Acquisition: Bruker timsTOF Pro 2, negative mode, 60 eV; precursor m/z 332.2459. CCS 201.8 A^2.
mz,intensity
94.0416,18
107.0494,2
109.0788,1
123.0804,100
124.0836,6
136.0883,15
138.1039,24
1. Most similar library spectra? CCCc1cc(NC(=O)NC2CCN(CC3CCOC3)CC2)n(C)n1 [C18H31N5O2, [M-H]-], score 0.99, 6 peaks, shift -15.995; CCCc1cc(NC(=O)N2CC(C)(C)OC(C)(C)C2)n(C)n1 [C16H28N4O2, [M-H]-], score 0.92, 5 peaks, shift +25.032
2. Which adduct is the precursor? [M-H]-
3. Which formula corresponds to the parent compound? C18H31N5O
4. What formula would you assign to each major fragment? 138.1039 C7H12N3-; 136.0883 C7H10N3-; 94.0416 C4H4N3-
5. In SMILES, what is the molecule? n1c(CCC)cc(NC(=O)NC2CCN(CC3CCCC3)C2)n1C
